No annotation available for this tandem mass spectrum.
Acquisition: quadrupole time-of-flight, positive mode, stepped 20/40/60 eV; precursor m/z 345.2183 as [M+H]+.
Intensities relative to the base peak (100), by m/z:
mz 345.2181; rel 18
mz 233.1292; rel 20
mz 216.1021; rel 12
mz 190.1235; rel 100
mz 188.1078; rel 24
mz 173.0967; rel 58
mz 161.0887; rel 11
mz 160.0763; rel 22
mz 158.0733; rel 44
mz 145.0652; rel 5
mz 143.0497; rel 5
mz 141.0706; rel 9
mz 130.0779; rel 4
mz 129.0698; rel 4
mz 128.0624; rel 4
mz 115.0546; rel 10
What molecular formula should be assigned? C20H28N2O3
Suggested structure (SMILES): CCC1CC(NC(=O)N2Cc3ccc(OC)cc3C3(CC3)C2)CCO1
